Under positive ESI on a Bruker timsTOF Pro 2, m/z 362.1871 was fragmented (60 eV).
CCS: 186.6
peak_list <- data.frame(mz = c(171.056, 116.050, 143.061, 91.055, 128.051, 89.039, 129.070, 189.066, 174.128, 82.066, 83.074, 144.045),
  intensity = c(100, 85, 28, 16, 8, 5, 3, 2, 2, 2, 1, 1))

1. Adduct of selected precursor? [M+H]+
2. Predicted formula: C22H23N3O2
3. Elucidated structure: O=C(c1c[nH]c(-c2ccccc2)n1)N1CCCC(CO)(c2ccccc2)C1
